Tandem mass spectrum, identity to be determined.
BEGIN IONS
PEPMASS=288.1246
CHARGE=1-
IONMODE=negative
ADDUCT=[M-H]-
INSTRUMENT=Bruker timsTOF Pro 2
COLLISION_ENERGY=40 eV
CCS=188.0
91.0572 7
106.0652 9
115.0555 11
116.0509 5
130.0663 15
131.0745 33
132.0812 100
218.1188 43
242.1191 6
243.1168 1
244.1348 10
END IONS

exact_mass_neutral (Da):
289.1314
Ion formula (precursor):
C16H18NO4-
Key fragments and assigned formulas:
218.1188 C13H16NO2-, 132.0812 C9H10N-, 131.0745 C9H9N-
Calculated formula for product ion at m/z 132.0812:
C9H10N-
What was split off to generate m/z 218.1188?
C3H2O2
Which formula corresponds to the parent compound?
C16H19NO4
What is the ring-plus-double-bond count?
8
Annotated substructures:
carboxylic acid, amide, benzene ring
Putative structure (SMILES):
O=C(Nc1ccc(C2CC2C(=O)O)cc1)C1CCCOC1
